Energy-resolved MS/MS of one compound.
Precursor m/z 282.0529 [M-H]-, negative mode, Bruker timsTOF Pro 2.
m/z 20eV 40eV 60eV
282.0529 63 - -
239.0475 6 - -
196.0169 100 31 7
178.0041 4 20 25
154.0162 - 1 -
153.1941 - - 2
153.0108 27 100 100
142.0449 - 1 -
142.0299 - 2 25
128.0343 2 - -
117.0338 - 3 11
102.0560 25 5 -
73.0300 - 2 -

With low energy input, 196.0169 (C9H7ClNO2-) is the prominent product ion; with high energy input, 153.0108 (C8H6ClO-) is.
Top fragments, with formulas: 196.0169 C9H7ClNO2-; 153.0108 C8H6ClO-; 142.0299 C9H4NO-; 117.0338 C8H5O-; 102.0560 C4H8NO2-
Molecular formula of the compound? C13H14ClNO4
Structure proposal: CC(CNC(=O)C1Cc2cc(Cl)ccc2O1)C(=O)O
Give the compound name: 3-[(5-chloro-2,3-dihydro-1-benzofuran-2-yl)formamido]-2-methylpropanoic acid
